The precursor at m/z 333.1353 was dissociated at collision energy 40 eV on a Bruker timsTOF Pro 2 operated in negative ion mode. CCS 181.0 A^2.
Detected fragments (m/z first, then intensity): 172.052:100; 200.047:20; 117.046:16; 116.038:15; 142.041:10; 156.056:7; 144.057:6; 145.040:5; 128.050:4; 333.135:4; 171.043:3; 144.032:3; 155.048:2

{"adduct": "[M-H]-", "neutral_mass": "334.1430", "formula": "C19H18N4O2", "precursor_ion": "C19H17N4O2-", "fragments": "200.047 C10H6N3O2-, 172.052 C9H6N3O-, 156.056 C9H6N3-, 145.040 C8H5N2O-, 144.057 C8H6N3-, 142.041 C8H4N3-, 117.046 C7H5N2-, 116.038 C7H4N2-", "smiles": "O=C(NCC(=O)N1CCCc2ccccc21)c1ccc2[nH]ncc2c1", "name": "N-[2-oxo-2-(1,2,3,4-tetrahydroquinolin-1-yl)ethyl]-1H-indazole-5-carboxamide"}
